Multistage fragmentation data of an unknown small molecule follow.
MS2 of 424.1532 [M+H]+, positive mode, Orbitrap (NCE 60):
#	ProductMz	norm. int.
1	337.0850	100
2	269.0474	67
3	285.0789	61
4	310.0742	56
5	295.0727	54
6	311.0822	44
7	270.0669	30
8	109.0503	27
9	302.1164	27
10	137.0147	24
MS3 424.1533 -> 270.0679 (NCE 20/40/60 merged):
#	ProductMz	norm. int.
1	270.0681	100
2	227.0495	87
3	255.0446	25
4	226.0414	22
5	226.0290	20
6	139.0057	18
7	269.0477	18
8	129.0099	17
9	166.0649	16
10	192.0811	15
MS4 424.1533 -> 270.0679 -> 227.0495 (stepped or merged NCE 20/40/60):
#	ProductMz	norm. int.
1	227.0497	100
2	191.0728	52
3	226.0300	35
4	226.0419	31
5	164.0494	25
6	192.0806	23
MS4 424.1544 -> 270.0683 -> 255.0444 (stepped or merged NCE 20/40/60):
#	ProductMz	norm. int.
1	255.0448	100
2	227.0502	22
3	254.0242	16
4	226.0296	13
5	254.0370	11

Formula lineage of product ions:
C22H23ClN5O2+ -(C6H10N4O)-> C16H13ClNO+ -(C2H3O)-> C14H10ClN+
C22H23ClN5O2+ -(C6H10N4O)-> C16H13ClNO+ -(CH3)-> C15H10ClNO+
formula: C22H22ClN5O2
class: 1,4-benzodiazepines
smiles: CCNC(=O)CC1N=C(c2ccc(Cl)cc2)c2cc(OC)ccc2-n2c(C)nnc21
